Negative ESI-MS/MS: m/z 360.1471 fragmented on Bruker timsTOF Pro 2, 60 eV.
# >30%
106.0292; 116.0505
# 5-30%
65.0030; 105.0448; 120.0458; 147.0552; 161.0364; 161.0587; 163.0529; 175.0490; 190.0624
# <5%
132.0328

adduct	[M-H]-
formula	C20H19N5O2
smiles	Cc1cc(C(=O)NCCc2ccn(-c3ccccc3)n2)c2c(C)noc2n1
